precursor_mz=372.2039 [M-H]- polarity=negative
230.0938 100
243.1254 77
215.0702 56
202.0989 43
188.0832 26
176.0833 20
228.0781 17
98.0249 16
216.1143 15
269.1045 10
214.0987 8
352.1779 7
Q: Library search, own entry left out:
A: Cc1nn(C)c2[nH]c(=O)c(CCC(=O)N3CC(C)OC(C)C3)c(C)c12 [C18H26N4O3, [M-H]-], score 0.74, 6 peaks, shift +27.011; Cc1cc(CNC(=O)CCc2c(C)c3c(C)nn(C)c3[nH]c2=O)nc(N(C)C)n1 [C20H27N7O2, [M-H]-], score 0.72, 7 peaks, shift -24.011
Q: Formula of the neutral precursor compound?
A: C19H27N5O3
Q: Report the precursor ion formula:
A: C19H26N5O3-
Q: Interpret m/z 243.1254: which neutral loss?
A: C6H11NO2
Q: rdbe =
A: 9
Q: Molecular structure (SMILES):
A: Cc1nn(C)c2[nH]c(=O)c(CCC(=O)NCC(=O)N3CCCCC3)c(C)c12
Q: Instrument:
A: Orbitrap ID-X
Q: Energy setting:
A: NCE 45
